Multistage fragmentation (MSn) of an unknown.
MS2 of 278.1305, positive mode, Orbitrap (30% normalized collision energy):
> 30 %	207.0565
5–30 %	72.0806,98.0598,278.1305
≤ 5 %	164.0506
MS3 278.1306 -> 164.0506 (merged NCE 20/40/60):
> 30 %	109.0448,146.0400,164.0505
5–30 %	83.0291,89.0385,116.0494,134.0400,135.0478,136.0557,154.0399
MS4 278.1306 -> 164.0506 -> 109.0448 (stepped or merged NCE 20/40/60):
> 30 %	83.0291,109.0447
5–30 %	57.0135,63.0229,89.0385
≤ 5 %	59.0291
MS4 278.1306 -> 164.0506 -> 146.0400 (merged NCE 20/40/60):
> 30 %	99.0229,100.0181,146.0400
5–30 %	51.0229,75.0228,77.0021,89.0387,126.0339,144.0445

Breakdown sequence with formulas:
C14H17FN3O2+ -(C5H10N2O)-> C9H7FNO+ -(C2HNO)-> C7H6F+
C14H17FN3O2+ -(C5H10N2O)-> C9H7FNO+ -(H2O)-> C9H5FN+
Question: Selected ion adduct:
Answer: [M+H]+
Question: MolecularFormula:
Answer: C14H16FN3O2
Question: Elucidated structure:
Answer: O=C1NCCc2c1ccc(NC(=O)N1CCCC1)c2F
